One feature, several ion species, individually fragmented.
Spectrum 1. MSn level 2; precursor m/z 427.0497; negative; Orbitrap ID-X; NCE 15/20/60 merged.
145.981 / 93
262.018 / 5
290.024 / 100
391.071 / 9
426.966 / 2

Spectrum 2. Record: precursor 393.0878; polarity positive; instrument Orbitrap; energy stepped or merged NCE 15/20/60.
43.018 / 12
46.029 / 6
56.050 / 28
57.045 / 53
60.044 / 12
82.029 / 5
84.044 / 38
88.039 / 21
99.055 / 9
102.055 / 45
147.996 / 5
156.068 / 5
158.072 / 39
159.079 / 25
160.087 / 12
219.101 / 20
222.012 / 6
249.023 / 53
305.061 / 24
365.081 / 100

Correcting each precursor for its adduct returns 392.0803 from 427.0497 as [M+Cl]-; 392.0805 from 393.0878 as [M+H]+.
formula: C16H14ClFN6O3
fragments: from the [M+H]+ precursor, 102.055 C4H8NO2+; 88.039 C3H6NO2+; 84.044 C4H6NO+; 56.050 C3H6N+; 43.018 C2H3O+
smiles: NC(CC(=O)O)Cn1nnc(-c2ccc(Oc3ncc(Cl)cc3F)cc2)n1
